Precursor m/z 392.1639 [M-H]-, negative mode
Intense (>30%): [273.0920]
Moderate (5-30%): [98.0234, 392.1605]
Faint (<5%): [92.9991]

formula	C19H27N3O4S
fragments	98.0234 C4H4NO2-, 92.9991 C5HO2-
smiles	CCS(=O)(=O)N1CCC(NC(=O)C2CC(=O)N(c3ccc(C)cc3)C2)CC1
instrument	Bruker timsTOF Pro 2
collision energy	20/40/60 eV combined
ccs	198.1
